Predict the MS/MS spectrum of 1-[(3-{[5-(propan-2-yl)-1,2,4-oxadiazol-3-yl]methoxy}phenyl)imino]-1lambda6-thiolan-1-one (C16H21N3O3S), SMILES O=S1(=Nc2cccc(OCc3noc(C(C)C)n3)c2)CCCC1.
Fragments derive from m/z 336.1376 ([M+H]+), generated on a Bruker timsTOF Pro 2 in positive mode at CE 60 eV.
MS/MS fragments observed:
	[79.0421,31]
	[80.0500,60]
	[92.0501,100]
	[94.0533,35] = C5H6N2+
	[95.0607,28] = C5H7N2+
	[109.0525,38] = C6H7NO+
	[119.0610,78]
	[147.0553,30] = C8H7N2O+
CCS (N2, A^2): 178.8
